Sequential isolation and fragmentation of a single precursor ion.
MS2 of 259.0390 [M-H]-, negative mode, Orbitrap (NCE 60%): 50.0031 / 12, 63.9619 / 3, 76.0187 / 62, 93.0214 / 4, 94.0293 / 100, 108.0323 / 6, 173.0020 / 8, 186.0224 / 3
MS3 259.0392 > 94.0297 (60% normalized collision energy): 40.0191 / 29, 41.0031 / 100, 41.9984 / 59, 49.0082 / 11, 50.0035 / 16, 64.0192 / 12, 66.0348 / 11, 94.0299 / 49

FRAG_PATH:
C9H11N2O5S- -(C4H7NO4S)-> C5H4NO-
Predicted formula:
C9H12N2O5S
Proposed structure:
CCOc1ccc(S(=O)(=O)NCC(=O)O)cn1
